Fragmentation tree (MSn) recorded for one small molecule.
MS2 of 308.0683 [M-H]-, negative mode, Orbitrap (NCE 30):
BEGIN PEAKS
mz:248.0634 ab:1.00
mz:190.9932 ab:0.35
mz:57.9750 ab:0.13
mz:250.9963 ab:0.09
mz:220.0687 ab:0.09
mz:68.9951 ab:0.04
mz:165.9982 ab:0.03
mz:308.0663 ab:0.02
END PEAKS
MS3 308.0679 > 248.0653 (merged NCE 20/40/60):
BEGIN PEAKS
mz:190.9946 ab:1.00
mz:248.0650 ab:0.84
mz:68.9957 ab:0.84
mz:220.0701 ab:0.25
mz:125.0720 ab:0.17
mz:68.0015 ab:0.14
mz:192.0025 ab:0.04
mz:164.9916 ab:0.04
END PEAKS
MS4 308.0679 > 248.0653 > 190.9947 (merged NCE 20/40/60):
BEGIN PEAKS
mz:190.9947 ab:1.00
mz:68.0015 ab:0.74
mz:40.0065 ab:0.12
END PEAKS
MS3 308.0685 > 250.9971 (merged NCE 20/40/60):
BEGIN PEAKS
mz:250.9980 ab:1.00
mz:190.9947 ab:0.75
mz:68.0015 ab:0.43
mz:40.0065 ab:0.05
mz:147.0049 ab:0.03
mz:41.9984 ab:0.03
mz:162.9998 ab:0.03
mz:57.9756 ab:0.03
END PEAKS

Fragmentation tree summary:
C11H13F3N3O2S- -(C2H4S)-> C9H9F3N3O2- -(C4H9)-> C5F3N3O2-
1. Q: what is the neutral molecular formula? C11H14F3N3O2S
2. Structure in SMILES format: CC(C)(C)C(=O)NC1(C(F)(F)F)N=C2SCCN2C1=O
